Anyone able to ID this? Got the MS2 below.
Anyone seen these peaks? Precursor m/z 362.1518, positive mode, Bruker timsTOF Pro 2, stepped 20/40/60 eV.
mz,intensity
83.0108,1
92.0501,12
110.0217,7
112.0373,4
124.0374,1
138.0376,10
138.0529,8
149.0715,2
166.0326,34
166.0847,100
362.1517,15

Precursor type [M+H]+; M(neutral) = 362.1518 - 1.0073 = 361.1445 Da.
Elemental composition C16H22F3N3OS (+2.6 ppm, RDBE 6), picked from 78 formulas within 10 ppm.
Key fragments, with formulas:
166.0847 C7H11F3N+, loss of C9H12N2OS
166.0326 C8H8NOS+, loss of C8H15F3N2
138.0529 C5H7F3N+, loss of C11H16N2OS
138.0376 C7H8NS+, loss of C9H15F3N2O
112.0373 C3H5F3N+, loss of C13H18N2OS
110.0217 C3H3F3N+, loss of C13H20N2OS
In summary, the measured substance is CSCc1cccnc1C(=O)N(C)C1CCN(CC(F)(F)F)CC1, of composition C16H22F3N3OS.
